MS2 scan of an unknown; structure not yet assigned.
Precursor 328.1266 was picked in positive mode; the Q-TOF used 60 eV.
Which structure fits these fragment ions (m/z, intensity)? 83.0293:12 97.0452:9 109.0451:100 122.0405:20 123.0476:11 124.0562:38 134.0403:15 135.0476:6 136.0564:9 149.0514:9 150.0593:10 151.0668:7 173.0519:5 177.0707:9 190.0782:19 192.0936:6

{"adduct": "[M+H]+", "neutral_mass": "327.1183", "precursor_ion": "C18H16F2N3O+", "fragments": "192.0936 C10H11FN3+; 135.0476 C8H6FN+; 134.0403 C8H5FN+; 124.0562 C7H7FN+; 123.0476 C7H6FN+; 122.0405 C7H5FN+; 109.0451 C7H6F+; 97.0452 C6H6F+", "diagnostic_ions": "109.0451 = fluorobenzyl", "formula": "C18H15F2N3O", "rdbe": "12", "groups": "amide, benzene ring, imidazole, aryl fluoride", "smiles": "Cn1cnc(-c2ccc(F)cc2)c1NC(=O)Cc1ccc(F)cc1"}
